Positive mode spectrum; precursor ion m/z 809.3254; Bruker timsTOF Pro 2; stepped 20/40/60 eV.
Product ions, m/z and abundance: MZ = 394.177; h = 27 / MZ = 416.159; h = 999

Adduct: [2M+Na]+
Formula: C22H23N3O4
Fragments: 416.159 C22H23N3NaO4+
Smiles: CC(C)Cn1nc(C(=O)Nc2cccc(C(C)C(=O)O)c2)c2ccccc2c1=O
